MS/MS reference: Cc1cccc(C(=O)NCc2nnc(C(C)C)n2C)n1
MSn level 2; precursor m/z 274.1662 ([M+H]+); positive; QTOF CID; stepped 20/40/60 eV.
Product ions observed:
big peaks (above 30% of base peak)	92.050; 138.103; 274.167
mid-size peaks (5-30%)	84.081; 94.066; 120.045; 126.103; 181.109
small peaks (below 5%)	95.073; 108.081; 110.070; 111.079; 149.071
